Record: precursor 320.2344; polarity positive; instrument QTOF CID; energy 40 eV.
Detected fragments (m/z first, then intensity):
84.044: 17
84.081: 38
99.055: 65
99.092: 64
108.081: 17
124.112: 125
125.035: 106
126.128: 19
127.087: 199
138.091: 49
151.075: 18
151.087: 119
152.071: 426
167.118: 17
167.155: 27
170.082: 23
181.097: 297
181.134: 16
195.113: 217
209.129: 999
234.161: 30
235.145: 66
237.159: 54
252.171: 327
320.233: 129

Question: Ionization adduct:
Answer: [M+H]+
Question: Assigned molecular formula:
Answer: C18H29N3O2
Question: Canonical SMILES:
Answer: CC(C)(C)c1cc(C(=O)N2CCCN(C3CCCC3)CC2)no1
Question: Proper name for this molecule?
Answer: 1-(5-tert-butyl-1,2-oxazole-3-carbonyl)-4-cyclopentyl-1,4-diazepane
